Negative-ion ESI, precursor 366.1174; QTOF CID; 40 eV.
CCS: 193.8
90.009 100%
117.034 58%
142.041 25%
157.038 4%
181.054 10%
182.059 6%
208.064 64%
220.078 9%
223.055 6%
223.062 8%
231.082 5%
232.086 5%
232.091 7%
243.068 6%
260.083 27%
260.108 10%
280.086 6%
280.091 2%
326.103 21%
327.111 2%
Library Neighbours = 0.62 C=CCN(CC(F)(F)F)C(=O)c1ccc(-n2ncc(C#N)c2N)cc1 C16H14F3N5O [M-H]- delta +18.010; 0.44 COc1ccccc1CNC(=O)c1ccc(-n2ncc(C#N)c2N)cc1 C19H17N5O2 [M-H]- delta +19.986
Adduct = [M-H]-
Candidate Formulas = C19H15F2N5O (+0.6 ppm), C14H27ClN3O2PS (-0.9 ppm), C13H22F5NO3S (+1.7 ppm), C15H24Cl2FN3O2 (+4.7 ppm), C19H20F3NOS (+7.9 ppm); 90 CHNOPSFCl formulas within 10 ppm
Formula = C19H15F2N5O
Fragments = 326.103 C19H12N5O-, 117.034 C8H5O-, 90.009 C4N3-
Smiles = N#Cc1cnn(-c2ccc(C(=O)NC(c3ccccc3)C(F)F)cc2)c1N
